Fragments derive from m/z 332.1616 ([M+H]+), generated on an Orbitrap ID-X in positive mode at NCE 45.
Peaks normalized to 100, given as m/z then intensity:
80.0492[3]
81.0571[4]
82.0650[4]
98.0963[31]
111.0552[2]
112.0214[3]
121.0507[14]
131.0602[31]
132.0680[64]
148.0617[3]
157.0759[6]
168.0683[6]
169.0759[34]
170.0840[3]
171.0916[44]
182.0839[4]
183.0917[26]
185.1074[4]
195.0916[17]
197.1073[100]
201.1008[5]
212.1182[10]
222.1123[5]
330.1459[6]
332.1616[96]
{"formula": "C18H17N7", "groups": "aniline nitrogen, pyridine, piperidine", "name": "2-(1-{[1,2,4]triazolo[4,3-b]pyridazin-6-yl}piperidin-4-yl)-1,8-naphthyridine", "smiles": "c1cnc2nc(C3CCN(c4ccc5nncn5n4)CC3)ccc2c1"}
